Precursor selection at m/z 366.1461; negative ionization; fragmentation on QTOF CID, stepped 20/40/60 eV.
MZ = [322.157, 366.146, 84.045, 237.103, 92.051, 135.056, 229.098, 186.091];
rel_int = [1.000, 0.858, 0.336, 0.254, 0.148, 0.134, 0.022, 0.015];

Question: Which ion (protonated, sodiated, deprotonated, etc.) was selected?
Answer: [M-H]-
Question: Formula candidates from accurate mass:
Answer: C20H21N3O4 (+0.5 ppm), C15H22ClN7O2 (+2.8 ppm), C16H28F2NO2PS (-3.5 ppm), C8H24F3N9S2 (-3.9 ppm), C8H18F5N9O2 (+8.2 ppm); 74 CHNOPSFCl formulas within 10 ppm
Question: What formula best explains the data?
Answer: C20H21N3O4
Question: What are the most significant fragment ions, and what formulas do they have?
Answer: 322.157 C19H20N3O2-; 237.103 C15H13N2O-; 135.056 C7H7N2O-; 92.051 C6H6N-; 84.045 C4H6NO-
Question: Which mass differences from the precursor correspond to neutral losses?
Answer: CO2 (carbon dioxide) to 322.157
Question: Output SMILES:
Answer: Cc1ncc(C(=O)O)cc1C(=O)NCc1ccc(CN2CCCC2=O)cc1
